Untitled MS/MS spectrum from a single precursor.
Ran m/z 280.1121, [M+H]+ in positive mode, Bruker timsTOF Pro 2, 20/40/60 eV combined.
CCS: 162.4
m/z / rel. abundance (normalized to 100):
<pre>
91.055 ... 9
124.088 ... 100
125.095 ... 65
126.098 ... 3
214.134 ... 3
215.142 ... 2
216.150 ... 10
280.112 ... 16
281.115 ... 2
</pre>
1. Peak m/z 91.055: C7H7+
2. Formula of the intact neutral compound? C13H17N3O2S
3. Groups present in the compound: benzene ring
4. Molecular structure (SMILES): CCc1nnc(CS(=O)(=O)Cc2ccccc2)n1C
